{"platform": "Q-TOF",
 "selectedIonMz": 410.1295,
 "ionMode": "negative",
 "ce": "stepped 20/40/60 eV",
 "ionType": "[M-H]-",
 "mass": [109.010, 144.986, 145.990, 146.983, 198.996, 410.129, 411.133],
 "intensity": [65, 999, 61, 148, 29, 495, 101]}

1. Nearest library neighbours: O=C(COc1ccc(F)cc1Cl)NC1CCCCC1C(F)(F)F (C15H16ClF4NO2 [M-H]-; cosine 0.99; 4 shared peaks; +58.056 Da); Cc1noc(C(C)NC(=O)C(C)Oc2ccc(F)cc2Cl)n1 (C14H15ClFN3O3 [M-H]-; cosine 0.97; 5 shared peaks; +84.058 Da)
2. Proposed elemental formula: C19H23ClFN3O4
3. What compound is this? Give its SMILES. CC(C)c1noc(C2(NC(=O)C(C)Oc3ccc(F)cc3Cl)CCOCC2)n1
